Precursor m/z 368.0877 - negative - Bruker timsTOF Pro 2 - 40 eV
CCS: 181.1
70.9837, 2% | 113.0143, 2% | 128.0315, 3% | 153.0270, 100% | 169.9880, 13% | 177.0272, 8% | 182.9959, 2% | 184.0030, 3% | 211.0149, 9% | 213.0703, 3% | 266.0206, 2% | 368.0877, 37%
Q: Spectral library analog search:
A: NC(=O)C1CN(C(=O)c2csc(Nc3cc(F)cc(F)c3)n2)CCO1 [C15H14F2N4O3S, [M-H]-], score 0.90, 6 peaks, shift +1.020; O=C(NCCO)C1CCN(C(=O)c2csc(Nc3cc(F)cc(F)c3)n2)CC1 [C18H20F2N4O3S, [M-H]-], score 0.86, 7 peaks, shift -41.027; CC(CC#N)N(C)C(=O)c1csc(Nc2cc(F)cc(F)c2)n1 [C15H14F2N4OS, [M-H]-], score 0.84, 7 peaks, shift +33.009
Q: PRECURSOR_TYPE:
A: [M-H]-
Q: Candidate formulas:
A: C13H16ClN7O4 (-0.7 ppm), C16H17F2N3O3S (-2.4 ppm), C18H21ClFNO2S (-4.3 ppm), C16H15ClF3N5 (-5.0 ppm), C16H18Cl2FN5 (+7.2 ppm); 127 CHNOPSFCl formulas within 10 ppm
Q: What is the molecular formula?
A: C16H17F2N3O3S
Q: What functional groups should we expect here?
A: amide; methoxy; aniline nitrogen; benzene ring; morpholine; thiazole; aryl fluoride
Q: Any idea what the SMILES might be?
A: c1(C(=O)N2CCOC(COC)C2)csc(Nc2cc(F)cc(F)c2)n1
